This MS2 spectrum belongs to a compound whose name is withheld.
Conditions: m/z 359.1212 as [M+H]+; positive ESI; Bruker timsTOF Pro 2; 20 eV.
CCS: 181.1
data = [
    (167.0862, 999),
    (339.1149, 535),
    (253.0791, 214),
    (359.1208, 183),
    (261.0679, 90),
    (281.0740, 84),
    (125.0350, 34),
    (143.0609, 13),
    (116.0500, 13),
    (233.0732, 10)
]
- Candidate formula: C19H16F2N2O3
- Annotation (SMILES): Cc1onc(OC(F)F)c1NC(=O)C(c1ccccc1)c1ccccc1
